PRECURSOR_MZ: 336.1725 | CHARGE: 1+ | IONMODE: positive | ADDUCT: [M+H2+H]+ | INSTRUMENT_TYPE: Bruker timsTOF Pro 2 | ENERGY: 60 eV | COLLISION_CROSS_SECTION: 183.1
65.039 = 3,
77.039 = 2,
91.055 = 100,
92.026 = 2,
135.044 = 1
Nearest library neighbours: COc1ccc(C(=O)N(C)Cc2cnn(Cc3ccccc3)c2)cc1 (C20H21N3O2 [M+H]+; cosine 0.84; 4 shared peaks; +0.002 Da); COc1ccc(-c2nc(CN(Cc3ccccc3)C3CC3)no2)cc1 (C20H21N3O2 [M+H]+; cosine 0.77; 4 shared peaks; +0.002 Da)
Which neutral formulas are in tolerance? C11H26Cl2FN5O (-0.8 ppm), C17H23N3O2S (-4.6 ppm), C14H24FN3O3S (-8.0 ppm); 48 CHNOPSFCl formulas within 10 ppm
Which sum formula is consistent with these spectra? C17H23N3O2S
What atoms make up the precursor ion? C17H26N3O2S+
Key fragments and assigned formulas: 91.055 C7H7+
Predicted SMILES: C(CCNC(=O)NCc1nc(C)c(C)s1)c1ccc(OC)cc1
